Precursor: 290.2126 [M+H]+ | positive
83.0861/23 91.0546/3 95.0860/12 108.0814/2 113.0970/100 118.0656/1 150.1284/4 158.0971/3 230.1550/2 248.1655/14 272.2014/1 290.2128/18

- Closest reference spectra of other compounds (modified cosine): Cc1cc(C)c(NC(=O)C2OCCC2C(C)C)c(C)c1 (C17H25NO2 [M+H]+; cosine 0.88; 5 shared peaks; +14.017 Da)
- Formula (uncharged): C18H27NO2
- Peak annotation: 248.1655 C15H22NO2+, 113.0970 C7H13O+, 83.0861 C6H11+
- What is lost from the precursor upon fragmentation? C3H6 (propene) to 248.1655
- Class-specific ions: 91.0546 = benzyl/tropylium
- Rings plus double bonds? 6
- Deduced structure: Cc1cccc(C(C)C)c1NC(=O)C1OCCC1C(C)C
- MS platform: Bruker timsTOF Pro 2
- Which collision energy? 20/40/60 eV combined
- Collision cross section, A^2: 168.7
